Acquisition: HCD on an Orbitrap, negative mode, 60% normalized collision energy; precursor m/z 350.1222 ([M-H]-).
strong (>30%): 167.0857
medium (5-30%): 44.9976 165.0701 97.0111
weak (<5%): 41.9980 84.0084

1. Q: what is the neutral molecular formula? C21H21NO2S
2. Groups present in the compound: amide, alcohol, benzene ring, thiophene
3. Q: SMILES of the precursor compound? Cc1ccsc1C(O)CNC(=O)C(c1ccccc1)c1ccccc1
